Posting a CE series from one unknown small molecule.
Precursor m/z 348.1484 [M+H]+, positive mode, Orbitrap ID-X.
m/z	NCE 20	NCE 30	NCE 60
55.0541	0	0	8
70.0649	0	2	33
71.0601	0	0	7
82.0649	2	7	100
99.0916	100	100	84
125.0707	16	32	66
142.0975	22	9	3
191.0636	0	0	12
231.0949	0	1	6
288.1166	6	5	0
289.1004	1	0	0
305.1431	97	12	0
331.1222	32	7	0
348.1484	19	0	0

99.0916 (C5H11N2+) rules the low-energy spectrum, and 82.0649 (C5H8N+) rules the high-energy one.
What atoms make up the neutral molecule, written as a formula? C16H21N5O2S. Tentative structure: N#Cc1c(NC(=O)CN2CCC(NC(N)=O)C2)sc2c1CCCC2.
